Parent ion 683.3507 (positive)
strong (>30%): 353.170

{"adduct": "[2M+Na]+", "formula": "C16H22N6O2", "fragments": "353.170 C16H22N6NaO2+", "instrument": "Bruker timsTOF Pro 2", "collision_energy": "20/40/60 eV combined", "ccs": "243.6"}
